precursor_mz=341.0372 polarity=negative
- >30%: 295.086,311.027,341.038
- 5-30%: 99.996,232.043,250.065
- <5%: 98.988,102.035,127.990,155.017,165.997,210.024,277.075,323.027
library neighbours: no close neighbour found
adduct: [M-H]-
neutral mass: 342.0441
formula: C14H15ClN2O4S
smiles: O=C(NCc1ccc(S(=O)(=O)CCO)cc1)c1cc(Cl)c[nH]1
instrument: Bruker timsTOF Pro 2
collision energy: stepped 20/40/60 eV
ccs: 178.9
